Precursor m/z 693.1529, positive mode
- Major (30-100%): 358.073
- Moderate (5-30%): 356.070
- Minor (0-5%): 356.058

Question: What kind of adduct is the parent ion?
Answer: [2M+Na]+
Question: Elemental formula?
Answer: C16H17NO5S
Question: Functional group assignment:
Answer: carboxylic acid, amide, methoxy, benzene ring, thiophene
Question: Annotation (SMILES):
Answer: N(C)(Cc1ccc(OC)cc1OC)C(=O)c1ccc(C(=O)O)s1
Question: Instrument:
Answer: Bruker timsTOF Pro 2
Question: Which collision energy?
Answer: stepped 20/40/60 eV
Question: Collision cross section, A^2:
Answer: 244.4
